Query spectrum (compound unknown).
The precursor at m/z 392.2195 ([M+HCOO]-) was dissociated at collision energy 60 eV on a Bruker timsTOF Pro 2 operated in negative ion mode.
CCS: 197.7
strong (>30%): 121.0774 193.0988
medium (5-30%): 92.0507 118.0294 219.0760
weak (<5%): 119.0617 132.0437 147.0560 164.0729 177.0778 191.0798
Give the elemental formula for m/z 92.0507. C6H6N-. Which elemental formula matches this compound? C19H29N3O3. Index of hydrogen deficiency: 7. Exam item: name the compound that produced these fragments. 2-methoxy-N-{3-[({[(4-methylcyclohexyl)methyl]carbamoyl}amino)methyl]phenyl}acetamide. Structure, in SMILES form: COCC(=O)Nc1cccc(CNC(=O)NCC2CCC(C)CC2)c1.
